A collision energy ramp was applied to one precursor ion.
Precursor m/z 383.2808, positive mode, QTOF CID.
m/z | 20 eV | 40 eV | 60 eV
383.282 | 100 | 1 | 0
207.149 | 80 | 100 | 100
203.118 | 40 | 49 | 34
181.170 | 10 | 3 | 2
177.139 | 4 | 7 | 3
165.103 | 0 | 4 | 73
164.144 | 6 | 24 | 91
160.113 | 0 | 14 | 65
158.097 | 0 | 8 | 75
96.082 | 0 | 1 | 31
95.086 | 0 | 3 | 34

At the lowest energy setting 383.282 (C23H35N4O+) is the base peak; at the highest, 207.149 (C12H19N2O+) is.
- Which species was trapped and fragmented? [M+H]+
- Give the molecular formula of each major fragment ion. 207.149 C12H19N2O+, 203.118 C12H15N2O+, 165.103 C9H13N2O+, 164.144 C11H18N+, 160.113 C11H14N+, 158.097 C11H12N+, 96.082 C6H10N+, 95.086 C7H11+
- Assigned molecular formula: C23H34N4O
- Structure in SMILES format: O=C(NCC1CCN(c2ccccc2)C1)NC1C2CCCC1CN(C1CC1)C2
